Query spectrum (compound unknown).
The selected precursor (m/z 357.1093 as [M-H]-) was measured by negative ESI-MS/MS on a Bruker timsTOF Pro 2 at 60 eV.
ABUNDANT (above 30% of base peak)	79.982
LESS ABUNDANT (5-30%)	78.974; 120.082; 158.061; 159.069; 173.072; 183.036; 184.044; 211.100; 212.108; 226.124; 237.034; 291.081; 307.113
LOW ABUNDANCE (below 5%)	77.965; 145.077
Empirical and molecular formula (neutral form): C16H20F2N2O3S. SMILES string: O=S(N)(=O)c1cc(C)c(C)c(C(=O)N2CCC3(C)C(C2)C3(F)F)c1.
